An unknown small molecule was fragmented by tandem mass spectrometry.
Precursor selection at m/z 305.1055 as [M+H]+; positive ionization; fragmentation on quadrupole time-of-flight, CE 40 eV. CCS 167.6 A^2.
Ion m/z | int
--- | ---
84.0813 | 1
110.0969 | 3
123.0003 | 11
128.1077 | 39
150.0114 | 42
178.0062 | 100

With [M+H]+ as the ion type, we get M = 305.1055 - 1.0073 = 304.0982.
Elemental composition C16H17ClN2O2 (+1.2 ppm, RDBE 9), picked from 55 formulas within 10 ppm.
Peak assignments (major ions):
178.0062 C9H5ClNO+, loss of C7H13NO
150.0114 C8H5ClN+, loss of C8H13NO2
128.1077 C7H14NO+, loss of C9H4ClNO
Bond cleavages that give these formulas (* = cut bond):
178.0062 *C(=O)c1[nH]c2ccccc2c1Cl
150.0114 *c1[nH]c2ccccc2c1Cl
128.1077 *N1CCOC2CCCC21
This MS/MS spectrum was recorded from O=C(c1[nH]c2ccccc2c1Cl)N1CCOC2CCCC21, which has the formula C16H17ClN2O2.
